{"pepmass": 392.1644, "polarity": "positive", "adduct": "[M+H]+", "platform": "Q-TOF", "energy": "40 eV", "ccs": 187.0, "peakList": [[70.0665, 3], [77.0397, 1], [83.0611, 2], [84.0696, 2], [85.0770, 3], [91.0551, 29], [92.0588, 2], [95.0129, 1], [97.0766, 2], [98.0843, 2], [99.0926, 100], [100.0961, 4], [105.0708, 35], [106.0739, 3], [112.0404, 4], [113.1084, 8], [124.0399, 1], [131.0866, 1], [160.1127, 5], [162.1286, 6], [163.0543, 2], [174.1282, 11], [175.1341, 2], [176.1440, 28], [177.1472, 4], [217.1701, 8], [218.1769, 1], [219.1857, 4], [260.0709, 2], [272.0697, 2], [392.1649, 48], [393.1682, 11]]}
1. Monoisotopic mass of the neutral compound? 391.1566
2. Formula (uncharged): C19H25N3O4S
3. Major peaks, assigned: 176.1440 C12H18N+; 174.1282 C12H16N+; 105.0708 C8H9+; 99.0926 C5H11N2+; 91.0551 C7H7+
4. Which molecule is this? 5-{[4-(3-phenylbutyl)piperazin-1-yl]sulfonyl}furan-2-carboxamide
5. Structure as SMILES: CC(CCN1CCN(S(=O)(=O)c2ccc(C(N)=O)o2)CC1)c1ccccc1
